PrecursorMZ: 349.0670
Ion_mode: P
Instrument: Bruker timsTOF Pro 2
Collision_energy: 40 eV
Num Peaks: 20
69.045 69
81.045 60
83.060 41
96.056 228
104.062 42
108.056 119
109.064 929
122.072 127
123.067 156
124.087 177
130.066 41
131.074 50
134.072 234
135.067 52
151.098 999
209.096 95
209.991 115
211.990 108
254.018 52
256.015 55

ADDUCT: [M+H]+
FORMULA: C15H17BrN4O
SMILES: Nc1ccnc(CN2CCOC(c3cccc(Br)c3)C2)n1
